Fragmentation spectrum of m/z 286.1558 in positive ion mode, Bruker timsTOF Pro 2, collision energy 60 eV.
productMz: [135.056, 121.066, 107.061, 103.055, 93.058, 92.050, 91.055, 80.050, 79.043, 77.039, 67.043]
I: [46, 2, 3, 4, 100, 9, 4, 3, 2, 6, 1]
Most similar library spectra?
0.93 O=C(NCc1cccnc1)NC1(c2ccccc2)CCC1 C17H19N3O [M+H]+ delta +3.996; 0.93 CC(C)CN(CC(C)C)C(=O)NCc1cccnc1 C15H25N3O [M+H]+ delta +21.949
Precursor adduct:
[M+H]+
Write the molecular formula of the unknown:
C16H19N3O2
Annotation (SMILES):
CC(c1cccc(O)c1)N(C)C(=O)NCc1cccnc1
